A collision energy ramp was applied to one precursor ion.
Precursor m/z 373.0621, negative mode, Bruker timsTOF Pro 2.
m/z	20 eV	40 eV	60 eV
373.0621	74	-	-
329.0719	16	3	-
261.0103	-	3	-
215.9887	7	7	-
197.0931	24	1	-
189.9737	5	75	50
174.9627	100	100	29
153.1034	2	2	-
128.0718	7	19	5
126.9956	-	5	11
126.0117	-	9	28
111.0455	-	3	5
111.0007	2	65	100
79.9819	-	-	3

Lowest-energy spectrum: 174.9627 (C6H4ClO2S-) on top. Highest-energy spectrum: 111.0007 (C6H4Cl-) on top.
1. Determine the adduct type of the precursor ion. [M-H]-
2. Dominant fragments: 329.0719 C14H18ClN2O3S-, 197.0931 C9H13N2O3-, 189.9737 C6H5ClNO2S-, 174.9627 C6H4ClO2S-, 128.0718 C6H10NO2-, 111.0007 C6H4Cl-
3. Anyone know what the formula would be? C15H19ClN2O5S
4. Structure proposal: C=CCCC(NC(=O)C(C)NS(=O)(=O)c1ccc(Cl)cc1)C(=O)O
5. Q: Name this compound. 2-[2-(4-chlorobenzenesulfonamido)propanamido]hex-5-enoic acid
